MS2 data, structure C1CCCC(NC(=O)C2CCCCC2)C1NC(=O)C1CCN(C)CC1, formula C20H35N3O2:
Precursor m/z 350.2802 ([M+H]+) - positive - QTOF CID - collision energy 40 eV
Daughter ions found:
• 350.281 → 2 <C20H36N3O2+>;
• 208.170 → 5 <C13H22NO+>;
• 128.108 → 2 <C7H14NO+>;
• 126.092 → 100 <C7H12NO+>;
• 108.082 → 6 <C7H10N+>;
• 98.098 → 13 <C6H12N+>;
• 83.087 → 2 <C6H11+>
